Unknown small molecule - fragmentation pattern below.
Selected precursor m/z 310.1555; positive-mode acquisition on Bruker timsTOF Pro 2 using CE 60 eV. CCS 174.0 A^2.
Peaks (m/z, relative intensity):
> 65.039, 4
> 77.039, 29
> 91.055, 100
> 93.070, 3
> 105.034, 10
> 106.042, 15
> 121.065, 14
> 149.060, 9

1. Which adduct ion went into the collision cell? [M+H]+
2. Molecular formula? C18H19N3O2
3. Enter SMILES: COc1cc(C(=O)N(CCC#N)Cc2ccccn2)ccc1C
